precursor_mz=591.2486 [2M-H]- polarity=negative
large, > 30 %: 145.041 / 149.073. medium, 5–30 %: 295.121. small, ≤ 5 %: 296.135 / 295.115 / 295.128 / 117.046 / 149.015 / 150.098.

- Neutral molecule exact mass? 296.1273
- Neutral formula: C16H16N4O2
- Assigned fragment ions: 295.121 C16H15N4O2-, 149.073 C8H9N2O-, 145.041 C8H5N2O-
- Which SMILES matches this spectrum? O=C(CCc1ccncc1)NCc1ccc2[nH]c(=O)[nH]c2c1
- Instrument: Bruker timsTOF Pro 2
- Collision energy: 60 eV
- CCS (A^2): 237.5
